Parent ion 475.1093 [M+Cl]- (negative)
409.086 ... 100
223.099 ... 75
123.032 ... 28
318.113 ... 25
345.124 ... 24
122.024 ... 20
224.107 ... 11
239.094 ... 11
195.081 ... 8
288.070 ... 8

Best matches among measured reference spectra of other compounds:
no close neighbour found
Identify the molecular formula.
C23H24N2O5S
Ion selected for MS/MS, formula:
C23H24ClN2O5S-
Formula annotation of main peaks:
409.086 C21H17N2O5S-; 288.070 C15H14NO3S-
Canonical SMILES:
COc1ccc(OC)c(NS(=O)(=O)c2ccc(NC(=O)CCc3ccccc3)cc2)c1
MS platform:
Orbitrap ID-X
CE:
NCE 60%
